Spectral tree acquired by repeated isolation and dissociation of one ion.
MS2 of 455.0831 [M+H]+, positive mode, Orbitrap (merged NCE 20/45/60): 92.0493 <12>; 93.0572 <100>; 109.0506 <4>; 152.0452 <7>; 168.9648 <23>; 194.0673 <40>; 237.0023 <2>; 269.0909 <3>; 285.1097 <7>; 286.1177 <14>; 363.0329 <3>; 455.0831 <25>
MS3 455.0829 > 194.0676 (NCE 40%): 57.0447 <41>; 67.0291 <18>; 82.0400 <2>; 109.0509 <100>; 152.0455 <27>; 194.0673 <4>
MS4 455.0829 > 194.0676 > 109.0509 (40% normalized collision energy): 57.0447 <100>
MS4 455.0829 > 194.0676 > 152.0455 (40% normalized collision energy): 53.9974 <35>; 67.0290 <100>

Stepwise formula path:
C20H20BrN6O2+ -(C13H12BrN)-> C7H8N5O2+ -(CH2N2)-> C6H6N3O2+
Formula	C20H19BrN6O2
Class	Organoheterocyclic compounds > Imidazopyrimidines > Purines and purine derivatives
Smiles	Cn1c(=O)c2c(nc(NCc3cccnc3)n2Cc2cccc(Br)c2)n(C)c1=O
